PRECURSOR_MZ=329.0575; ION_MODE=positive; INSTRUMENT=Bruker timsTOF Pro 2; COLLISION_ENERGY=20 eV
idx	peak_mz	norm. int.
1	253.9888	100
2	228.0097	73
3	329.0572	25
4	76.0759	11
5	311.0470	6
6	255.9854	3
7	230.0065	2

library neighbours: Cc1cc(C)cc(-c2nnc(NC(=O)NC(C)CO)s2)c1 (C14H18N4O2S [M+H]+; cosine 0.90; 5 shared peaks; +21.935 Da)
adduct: [M+H]+
neutral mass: 328.0494
formula: C13H14Cl2N4O2
fragments: 253.9888 C10H6Cl2N3O+; 228.0097 C9H8Cl2N3+; 76.0759 C3H10NO+
smiles: O=C(NCCCO)Nc1ccn(-c2ccc(Cl)cc2Cl)n1
name: 1-[1-(2,4-dichlorophenyl)-1H-pyrazol-3-yl]-3-(3-hydroxypropyl)urea
